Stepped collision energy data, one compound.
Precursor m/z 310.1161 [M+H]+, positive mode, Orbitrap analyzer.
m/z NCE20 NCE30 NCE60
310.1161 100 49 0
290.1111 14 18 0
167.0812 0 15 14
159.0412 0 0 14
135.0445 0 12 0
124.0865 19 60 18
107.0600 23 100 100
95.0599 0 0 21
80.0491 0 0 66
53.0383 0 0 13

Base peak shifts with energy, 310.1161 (C15H15F3N3O+) first, then 107.0600 (C6H7N2+) at the top of the ramp.
Question: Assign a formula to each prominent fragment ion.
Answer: 290.1111 C15H14F2N3O+, 159.0412 C8H6F3+, 124.0865 C6H10N3+, 107.0600 C6H7N2+, 95.0599 C5H7N2+, 80.0491 C5H6N+
Question: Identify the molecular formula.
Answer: C15H14F3N3O
Question: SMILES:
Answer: O=C(Cc1cccc(C(F)(F)F)c1)N1CCc2nc[nH]c2C1
Question: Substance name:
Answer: 1-{1H,4H,5H,6H,7H-IMIDAZO[4,5-C]PYRIDIN-5-YL}-2-[3-(TRIFLUOROMETHYL)PHENYL]ETHAN-1-ONE
